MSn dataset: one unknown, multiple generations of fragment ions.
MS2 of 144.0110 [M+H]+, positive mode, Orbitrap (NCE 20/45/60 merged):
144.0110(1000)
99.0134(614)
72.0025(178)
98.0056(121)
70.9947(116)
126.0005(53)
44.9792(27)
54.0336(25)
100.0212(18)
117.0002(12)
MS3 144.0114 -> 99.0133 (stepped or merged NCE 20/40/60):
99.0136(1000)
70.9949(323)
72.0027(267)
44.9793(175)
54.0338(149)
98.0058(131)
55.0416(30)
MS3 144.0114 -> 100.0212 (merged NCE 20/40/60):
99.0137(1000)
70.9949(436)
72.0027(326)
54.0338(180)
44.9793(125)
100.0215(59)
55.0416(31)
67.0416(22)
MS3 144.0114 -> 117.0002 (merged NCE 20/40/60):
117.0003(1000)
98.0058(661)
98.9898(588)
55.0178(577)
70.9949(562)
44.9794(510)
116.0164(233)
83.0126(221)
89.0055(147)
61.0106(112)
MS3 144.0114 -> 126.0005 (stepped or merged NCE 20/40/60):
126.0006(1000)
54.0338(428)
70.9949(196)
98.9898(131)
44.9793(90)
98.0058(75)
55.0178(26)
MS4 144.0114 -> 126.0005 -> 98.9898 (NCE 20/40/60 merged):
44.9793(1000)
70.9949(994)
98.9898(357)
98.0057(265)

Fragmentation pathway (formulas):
C5H6NO2S+ -(CHO2)-> C4H5NS+
C5H6NO2S+ -(CO2)-> C4H6NS+
C5H6NO2S+ -(CHN)-> C4H5O2S+
C5H6NO2S+ -(H2O)-> C5H4NOS+ -(CHN)-> C4H3OS+
Q: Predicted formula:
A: C5H5NO2S
Q: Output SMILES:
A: O=C(O)Cc1cncs1
Q: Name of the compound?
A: 2-(Thiazol-5-yl)acetic acid
